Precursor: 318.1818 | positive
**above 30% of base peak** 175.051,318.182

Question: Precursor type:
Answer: [M+H]+
Question: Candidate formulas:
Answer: C12H26F3N3OS (-1.1 ppm), C14H24FN3O4 (-1.8 ppm), C17H23N3O3 (+1.8 ppm); 22 CHNOPSFCl formulas within 10 ppm
Question: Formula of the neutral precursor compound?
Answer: C17H23N3O3
Question: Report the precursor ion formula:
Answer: C17H24N3O3+
Question: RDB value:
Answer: 8
Question: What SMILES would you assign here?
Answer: CC(C)CC1COCCN1C(=O)c1ccc2c(c1)[nH]c(=O)n2C
Question: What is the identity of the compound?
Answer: 1-methyl-5-[(3S)-3-(2-methylpropyl)morpholine-4-carbonyl]-2,3-dihydro-1H-1,3-benzodiazol-2-one
Question: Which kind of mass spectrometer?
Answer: Bruker timsTOF Pro 2
Question: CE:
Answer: 20 eV
Question: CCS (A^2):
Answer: 179.5
